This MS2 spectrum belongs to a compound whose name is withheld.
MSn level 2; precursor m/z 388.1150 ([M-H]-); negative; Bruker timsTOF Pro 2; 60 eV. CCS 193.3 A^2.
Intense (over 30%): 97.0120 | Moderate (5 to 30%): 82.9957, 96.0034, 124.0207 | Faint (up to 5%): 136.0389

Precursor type [M-H]-; M(neutral) = 388.1150 + 1.0073 = 389.1223 Da.
The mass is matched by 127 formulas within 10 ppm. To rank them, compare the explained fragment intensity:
C14H15F4N7O2 -0.2 ppm, 100%
C24H17F2NO2 -1.2 ppm, 100%
C19H23N3O2S2 -2.3 ppm, 100%
The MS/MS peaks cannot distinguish C19H23N3O2S2 from C14H15F4N7O2. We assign C19H23N3O2S2 (-2.3 ppm error, RDBE 10).
Sub-formulas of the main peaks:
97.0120 C5H5S-, loss of C14H17N3O2S
96.0034 C5H4S-, loss of C14H18N3O2S
82.9957 C4H3S-, loss of C15H19N3O2S
Assigned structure CCCC(NC(=O)c1scnc1C1CC1)C(=O)N1CCc2sccc2C1; molecular formula C19H23N3O2S2.
